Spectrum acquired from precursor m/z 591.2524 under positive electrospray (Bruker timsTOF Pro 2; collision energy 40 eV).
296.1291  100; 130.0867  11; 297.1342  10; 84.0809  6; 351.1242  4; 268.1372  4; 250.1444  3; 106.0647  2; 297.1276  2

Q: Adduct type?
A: [2M+H]+
Q: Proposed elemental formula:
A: C15H18FNO4
Q: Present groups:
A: carboxylic acid, amide, methoxy, benzene ring, pyrrolidine, aryl fluoride
Q: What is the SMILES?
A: COc1ccc(CC(=O)N2CCC(C)(C(=O)O)C2)cc1F
Q: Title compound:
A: 1-[2-(3-fluoro-4-methoxyphenyl)acetyl]-3-methylpyrrolidine-3-carboxylic acid
